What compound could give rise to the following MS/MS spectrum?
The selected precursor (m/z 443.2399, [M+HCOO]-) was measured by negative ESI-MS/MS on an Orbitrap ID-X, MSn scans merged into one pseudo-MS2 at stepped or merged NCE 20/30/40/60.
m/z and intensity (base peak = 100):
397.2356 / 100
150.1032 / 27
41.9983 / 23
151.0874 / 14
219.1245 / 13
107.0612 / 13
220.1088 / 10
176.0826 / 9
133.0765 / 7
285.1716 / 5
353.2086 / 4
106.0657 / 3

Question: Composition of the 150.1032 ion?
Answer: C8H12N3-
Question: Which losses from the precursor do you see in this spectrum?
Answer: CH2O2 (formic acid from the adduct) to 397.2356
Question: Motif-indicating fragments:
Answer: 41.9983 = cyanate
Question: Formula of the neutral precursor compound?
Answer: C21H30N6O2
Question: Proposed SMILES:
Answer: Cc1cc(N2CCN(C(=O)c3n[nH]c4c3CC(C)OC4C)CC2)nc(C(C)C)n1
